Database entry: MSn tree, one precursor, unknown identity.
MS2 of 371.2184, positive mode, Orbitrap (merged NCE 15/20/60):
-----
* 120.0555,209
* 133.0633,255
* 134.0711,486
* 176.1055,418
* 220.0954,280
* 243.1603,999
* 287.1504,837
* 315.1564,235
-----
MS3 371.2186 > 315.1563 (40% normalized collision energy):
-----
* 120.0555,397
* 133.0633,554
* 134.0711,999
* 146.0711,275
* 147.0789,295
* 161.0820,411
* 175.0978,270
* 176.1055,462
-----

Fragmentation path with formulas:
C19H27N6O2+ -(C4H8)-> C15H19N6O2+
adduct: [M+H]+
formula: C19H26N6O2
smiles: n1c(N2CCN(C(=O)OC(C)(C)C)CC2)cccc1-n1cc(C2CC2)nn1
